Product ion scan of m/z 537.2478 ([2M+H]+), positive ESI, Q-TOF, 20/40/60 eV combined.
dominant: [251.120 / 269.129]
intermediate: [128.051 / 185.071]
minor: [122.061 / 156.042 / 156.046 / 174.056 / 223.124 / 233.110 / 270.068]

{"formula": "C16H16N2O2", "precursor_ion": "C32H33N4O4+", "rdbe": "10", "smiles": "O=C(c1nccc2ccccc12)N1CC(O)C2(CC2)C1"}
